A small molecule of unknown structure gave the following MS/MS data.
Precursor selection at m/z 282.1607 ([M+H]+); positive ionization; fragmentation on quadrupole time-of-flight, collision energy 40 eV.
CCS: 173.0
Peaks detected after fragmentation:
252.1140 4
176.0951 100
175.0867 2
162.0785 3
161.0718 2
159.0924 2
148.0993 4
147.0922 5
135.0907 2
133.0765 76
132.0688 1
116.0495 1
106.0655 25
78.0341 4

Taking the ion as [M+H]+, the neutral mass is 282.1607 - 1.0073 = 281.1534 Da.
The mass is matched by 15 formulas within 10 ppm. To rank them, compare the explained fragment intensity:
C17H19N3O +2.2 ppm, 95%
C14H20FN3O2 -1.9 ppm, 94%
C14H23N3OS -9.8 ppm, 94%
C7H17F2N9O +3.6 ppm, 83%
Tie-break: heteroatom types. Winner C17H19N3O (+2.2 ppm, RDBE 10); runner-up C14H20FN3O2 needs more element kinds.
Sub-formulas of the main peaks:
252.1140 C15H14N3O+, loss of C2H6
176.0951 C10H12N2O+, loss of C7H8N
162.0785 C9H10N2O+, loss of C8H10N
148.0993 C9H12N2+, loss of C8H8NO
147.0922 C9H11N2+, loss of C8H9NO
133.0765 C8H9N2+, loss of C9H11NO
106.0655 C7H8N+, loss of C10H12N2O
78.0341 C5H4N+, loss of C12H16N2O
Putative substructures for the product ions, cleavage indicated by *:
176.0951 *Nc1ccc2c(c1)CCC(=O)N2C
162.0785 *Nc1ccc2c(c1)CCC(=O)N2*
106.0655 *C(C)c1ccccn1
78.0341 *c1ccccn1
Which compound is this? 1-methyl-6-{[1-(pyridin-2-yl)ethyl]amino}-1,2,3,4-tetrahydroquinolin-2-one, C17H19N3O, SMILES N1(C)C(=O)CCc2cc(NC(C)c3ccccn3)ccc21.
